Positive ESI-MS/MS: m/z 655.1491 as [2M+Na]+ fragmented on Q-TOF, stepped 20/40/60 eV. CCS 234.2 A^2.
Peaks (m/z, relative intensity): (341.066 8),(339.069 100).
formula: C15H13FN4OS
precursor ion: C30H26F2N8NaO2S2+
